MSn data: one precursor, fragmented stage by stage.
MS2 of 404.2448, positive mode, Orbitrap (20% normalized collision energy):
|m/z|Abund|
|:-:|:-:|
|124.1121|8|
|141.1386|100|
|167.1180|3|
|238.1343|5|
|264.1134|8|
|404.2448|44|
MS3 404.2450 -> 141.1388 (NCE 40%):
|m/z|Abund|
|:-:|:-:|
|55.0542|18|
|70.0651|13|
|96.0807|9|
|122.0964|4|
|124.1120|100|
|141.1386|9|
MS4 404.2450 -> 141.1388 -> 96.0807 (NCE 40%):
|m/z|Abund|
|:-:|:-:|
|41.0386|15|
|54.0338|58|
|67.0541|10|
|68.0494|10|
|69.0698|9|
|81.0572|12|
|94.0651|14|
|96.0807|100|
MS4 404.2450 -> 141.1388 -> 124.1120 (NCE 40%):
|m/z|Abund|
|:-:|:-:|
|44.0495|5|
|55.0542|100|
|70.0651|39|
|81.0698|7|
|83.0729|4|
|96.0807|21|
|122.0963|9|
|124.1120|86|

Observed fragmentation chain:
C24H30N5O+ -(C16H13N3O)-> C8H17N2+ -(C2H7N)-> C6H10N+
C24H30N5O+ -(C16H13N3O)-> C8H17N2+ -(H3N)-> C8H14N+
Note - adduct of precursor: [M+H]+. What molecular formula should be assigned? C24H29N5O. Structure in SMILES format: O=C(NCc1cccc(Cn2cnc3ccccc32)c1)NC1CCN2CCCC2C1.
